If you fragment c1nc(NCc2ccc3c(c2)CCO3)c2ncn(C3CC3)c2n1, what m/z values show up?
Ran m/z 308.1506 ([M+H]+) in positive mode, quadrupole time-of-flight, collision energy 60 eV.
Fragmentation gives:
  [77.039,25%]
  [79.055,29%]
  [103.055,24%]
  [105.071,41%]
  [115.055,6%]
  [133.066,100%]
